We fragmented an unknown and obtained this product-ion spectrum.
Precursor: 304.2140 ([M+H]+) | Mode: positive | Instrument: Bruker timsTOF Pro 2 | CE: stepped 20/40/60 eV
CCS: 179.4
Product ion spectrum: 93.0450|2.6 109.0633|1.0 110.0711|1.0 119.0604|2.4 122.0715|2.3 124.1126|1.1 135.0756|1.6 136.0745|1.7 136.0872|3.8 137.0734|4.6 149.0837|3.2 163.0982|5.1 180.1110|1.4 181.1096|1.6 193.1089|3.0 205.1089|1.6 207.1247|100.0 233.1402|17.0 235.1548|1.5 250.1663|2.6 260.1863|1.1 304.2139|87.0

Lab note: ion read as [M+H]+, so M = 304.2140 - 1.0073 = 303.2067 Da.
Got 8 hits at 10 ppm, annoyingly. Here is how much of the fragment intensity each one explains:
C16H25N5O +2.7 ppm, 94%
C14H30N3O2P -2.8 ppm, 8%
C16H33NS2 +4.2 ppm, 79%
The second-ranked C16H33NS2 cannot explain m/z 163.0982, whereas C16H25N5O assigns it as C8H11N4+.
C16H25N5O is favoured by the fragmentation data (+2.7 ppm; RDBE 7).
Peak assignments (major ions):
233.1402 C12H17N4O+, loss of C4H9N
207.1247 C10H15N4O+, loss of C6H11N
193.1089 C9H13N4O+, loss of C7H13N
163.0982 C8H11N4+, loss of C8H15NO
149.0837 C7H9N4+, loss of C9H17NO
136.0872 C7H10N3+, loss of C9H16N2O
These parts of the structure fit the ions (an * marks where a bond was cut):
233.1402 *CCN(CC*)c1cc(N2CCOCC2)ncn1
163.0982 *c1cc(N2CCN(*)CC2)ncn1
Verdict: c1nc(N2CCOCC2)cc(N2CCN(CC3CC3)CC2)n1 (formula C16H25N5O).
